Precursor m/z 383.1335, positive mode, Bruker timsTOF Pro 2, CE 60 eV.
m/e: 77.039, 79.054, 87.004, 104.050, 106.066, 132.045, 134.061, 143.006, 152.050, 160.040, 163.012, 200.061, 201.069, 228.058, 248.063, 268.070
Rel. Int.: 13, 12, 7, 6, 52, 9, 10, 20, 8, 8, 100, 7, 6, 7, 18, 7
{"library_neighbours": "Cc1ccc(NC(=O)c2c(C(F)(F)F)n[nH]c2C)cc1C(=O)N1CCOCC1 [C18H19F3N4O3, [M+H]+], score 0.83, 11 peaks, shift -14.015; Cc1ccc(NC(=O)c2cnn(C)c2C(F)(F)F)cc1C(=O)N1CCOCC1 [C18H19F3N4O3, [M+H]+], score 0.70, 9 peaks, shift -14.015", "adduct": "[M+H]+", "neutral_mass": "382.1253", "formula": "C17H17F3N4O3", "diagnostic_ions": "77.039 = phenyl", "smiles": "Cc1ccc(NC(=O)c2[nH]ncc2C(F)(F)F)cc1C(=O)N1CCOCC1", "name": "N-[4-methyl-3-(morpholine-4-carbonyl)phenyl]-4-(trifluoromethyl)-1H-pyrazole-5-carboxamide"}
